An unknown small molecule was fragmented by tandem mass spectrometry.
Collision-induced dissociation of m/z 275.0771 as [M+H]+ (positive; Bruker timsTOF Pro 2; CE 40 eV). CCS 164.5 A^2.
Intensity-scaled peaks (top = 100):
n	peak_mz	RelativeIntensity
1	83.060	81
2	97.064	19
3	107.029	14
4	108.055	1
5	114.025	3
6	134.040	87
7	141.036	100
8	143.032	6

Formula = C13H11FN4S
Smiles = Nc1cc(C)nc(SCc2cc(C#N)ccc2F)n1
